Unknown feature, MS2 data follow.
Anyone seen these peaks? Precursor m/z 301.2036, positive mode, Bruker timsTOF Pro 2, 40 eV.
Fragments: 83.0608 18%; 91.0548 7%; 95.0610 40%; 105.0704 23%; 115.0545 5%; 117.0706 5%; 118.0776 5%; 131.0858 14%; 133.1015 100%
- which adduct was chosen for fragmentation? [M+H]+
- Which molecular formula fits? C17H24N4O
- Inferred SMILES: c1(C)cc(C)cc(C(C)NC(=O)N(C)Cc2cnn(C)c2)c1
